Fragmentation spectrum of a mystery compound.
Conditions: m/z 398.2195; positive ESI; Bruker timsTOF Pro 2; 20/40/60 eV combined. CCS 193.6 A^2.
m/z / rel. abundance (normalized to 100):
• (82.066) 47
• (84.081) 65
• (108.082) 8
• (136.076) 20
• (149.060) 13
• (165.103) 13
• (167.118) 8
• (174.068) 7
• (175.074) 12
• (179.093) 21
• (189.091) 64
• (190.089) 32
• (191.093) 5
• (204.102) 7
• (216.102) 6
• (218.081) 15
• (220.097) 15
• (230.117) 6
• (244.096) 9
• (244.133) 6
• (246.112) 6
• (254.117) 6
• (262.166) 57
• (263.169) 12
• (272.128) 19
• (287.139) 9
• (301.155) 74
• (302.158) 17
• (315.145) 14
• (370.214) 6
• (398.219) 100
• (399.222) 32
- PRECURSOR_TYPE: [M+H]+
- Assign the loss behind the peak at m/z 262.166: C8H8O2
- Proposed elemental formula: C21H27N5O3
- Annotated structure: Cc1c(C(=O)N2CCCC2c2ccc3c(c2)OCCO3)nnn1C1CCNCC1
